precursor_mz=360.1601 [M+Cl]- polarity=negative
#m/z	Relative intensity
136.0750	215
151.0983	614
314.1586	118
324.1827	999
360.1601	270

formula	C18H23N5O
fragments	324.1827 C18H22N5O-, 151.0983 C7H11N4-, 136.0750 C6H8N4-
smiles	Cc1cc(NC(=O)NC2Cc3ccccc3C2C)c(N(C)C)nn1
instrument	Orbitrap ID-X
collision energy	merged NCE 15/20/60
